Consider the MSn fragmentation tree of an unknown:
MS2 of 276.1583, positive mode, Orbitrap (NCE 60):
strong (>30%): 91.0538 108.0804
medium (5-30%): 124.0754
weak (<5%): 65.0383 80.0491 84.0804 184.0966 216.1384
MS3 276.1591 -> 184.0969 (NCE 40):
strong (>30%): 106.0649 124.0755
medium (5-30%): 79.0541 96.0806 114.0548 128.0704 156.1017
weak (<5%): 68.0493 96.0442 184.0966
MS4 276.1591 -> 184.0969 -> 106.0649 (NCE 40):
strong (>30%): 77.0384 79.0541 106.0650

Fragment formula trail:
C16H22NO3+ -(C7H8)-> C9H14NO3+ -(C2H6O3)-> C7H8N+
adduct	[M+H]+
formula	C16H21NO3
smiles	COC(=O)C12CCCN1CC(OCc1ccccc1)C2
name	Methyl (2R,7aR)-2-(benzyloxy)tetrahydro-1H-pyrrolizine-7a(5H)-carboxylate
